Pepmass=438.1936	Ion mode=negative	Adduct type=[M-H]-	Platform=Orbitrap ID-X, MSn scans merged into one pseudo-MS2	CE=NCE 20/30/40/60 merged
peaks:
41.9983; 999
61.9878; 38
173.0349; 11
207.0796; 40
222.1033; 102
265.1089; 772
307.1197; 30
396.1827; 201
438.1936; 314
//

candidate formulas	C26H25N5O2 (+0.1 ppm), C17H27FN9O2P (-0.1 ppm), C23H26FN5O3 (-2.5 ppm), C25H30ClN3O2 (-4.0 ppm); 64 CHNOPSFCl formulas within 5 ppm
formula	C26H25N5O2
fragments	396.1827 C24H22N5O-, 265.1089 C15H13N4O-, 222.1033 C14H12N3-, 207.0796 C13H9N3-, 41.9983 CNO-
neutral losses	C2H2O (ketene) to 396.1827
smiles	CC(=O)N1CCC(NC(=O)c2cc(-c3ccccc3)nc3c2c(C)nn3C)c2ccccc21
